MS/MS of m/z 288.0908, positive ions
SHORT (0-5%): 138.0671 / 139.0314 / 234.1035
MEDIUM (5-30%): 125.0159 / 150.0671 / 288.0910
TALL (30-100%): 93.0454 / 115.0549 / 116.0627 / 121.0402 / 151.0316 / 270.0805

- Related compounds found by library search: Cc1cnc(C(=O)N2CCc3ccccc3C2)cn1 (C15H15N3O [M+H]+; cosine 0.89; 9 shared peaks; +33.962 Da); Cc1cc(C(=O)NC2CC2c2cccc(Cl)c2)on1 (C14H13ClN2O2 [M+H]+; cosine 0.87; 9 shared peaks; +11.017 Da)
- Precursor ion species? [M+H]+
- Neutral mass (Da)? 287.0825
- What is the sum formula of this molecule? C15H14ClN3O
- Loss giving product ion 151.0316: C6H7N3O
- Key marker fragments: 125.0159 = chlorobenzyl
- Resolved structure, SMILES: Cc1cnc(C(=O)NC2CC2c2cccc(Cl)c2)cn1
- Instrument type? Bruker timsTOF Pro 2
- Collision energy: stepped 20/40/60 eV
